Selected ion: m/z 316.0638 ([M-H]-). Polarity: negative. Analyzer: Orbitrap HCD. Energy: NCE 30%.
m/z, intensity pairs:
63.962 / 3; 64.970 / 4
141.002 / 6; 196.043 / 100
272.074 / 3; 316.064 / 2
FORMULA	C16H15NO4S
SMILES	O=C(O)c1cccc(S(=O)(=O)N2CCc3ccccc3C2)c1
